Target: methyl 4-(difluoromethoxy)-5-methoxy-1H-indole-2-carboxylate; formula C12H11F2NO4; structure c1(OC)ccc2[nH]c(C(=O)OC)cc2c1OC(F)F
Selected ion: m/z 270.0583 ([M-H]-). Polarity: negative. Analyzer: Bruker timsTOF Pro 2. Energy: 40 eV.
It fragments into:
117.022	2
118.029	4
145.017	11
146.025	10
147.033	16
149.048	4
161.048	3
176.035	10
177.023	3
204.031	100
205.038	76
